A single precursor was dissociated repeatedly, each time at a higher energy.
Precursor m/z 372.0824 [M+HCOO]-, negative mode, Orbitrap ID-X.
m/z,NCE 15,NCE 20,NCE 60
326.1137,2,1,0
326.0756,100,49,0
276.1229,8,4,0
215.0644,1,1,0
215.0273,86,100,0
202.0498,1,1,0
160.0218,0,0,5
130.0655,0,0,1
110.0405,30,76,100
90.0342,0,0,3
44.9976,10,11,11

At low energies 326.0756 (C17H13FN3OS-) dominates the spectrum; 110.0405 (C6H5FN-) does so at high energies.
Q: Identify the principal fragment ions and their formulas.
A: 326.0756 C17H13FN3OS-, 110.0405 C6H5FN-
Q: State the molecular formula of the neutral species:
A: C17H14FN3OS
Q: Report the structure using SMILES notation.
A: O=C(NCc1cccnc1-c1cccs1)Nc1ccccc1F
